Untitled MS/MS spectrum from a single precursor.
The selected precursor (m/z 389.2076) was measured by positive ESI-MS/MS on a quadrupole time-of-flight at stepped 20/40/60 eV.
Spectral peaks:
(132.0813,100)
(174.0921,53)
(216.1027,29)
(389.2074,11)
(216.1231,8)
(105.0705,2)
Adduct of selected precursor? [M+H]+. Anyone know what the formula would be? C21H28N2O5. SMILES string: COC(C(=O)O)C1CCN(C(=O)CC2c3ccccc3CCN2C(C)=O)CC1.
